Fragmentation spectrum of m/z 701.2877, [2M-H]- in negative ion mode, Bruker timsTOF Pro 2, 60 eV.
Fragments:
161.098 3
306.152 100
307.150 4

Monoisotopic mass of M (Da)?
351.1471
Elemental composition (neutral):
C21H21NO4
MS2 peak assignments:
306.152 C20H20NO2-
SMILES:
O=C(O)C1CN(C(=O)c2ccc(C3CCOCC3)cc2)c2ccccc21
